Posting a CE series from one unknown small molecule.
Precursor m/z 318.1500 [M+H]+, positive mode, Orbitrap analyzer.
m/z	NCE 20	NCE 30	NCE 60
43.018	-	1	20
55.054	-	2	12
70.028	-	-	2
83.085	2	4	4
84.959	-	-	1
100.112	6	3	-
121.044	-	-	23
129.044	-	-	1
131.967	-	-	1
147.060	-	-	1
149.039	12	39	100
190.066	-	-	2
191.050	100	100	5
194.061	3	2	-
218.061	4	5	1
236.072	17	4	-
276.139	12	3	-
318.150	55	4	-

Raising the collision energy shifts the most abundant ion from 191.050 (C11H8FO2+) to 149.039 (C9H6FO+).
What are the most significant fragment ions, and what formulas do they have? 276.139 C16H19FNO2+, 236.072 C12H11FNO3+, 191.050 C11H8FO2+, 149.039 C9H6FO+, 121.044 C8H6F+, 55.054 C4H7+, 43.018 C2H3O+
Predicted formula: C18H20FNO3
Molecular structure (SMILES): CC(=O)C1=C(O)C(=O)N(C2CCCCC2)C1c1ccc(F)cc1
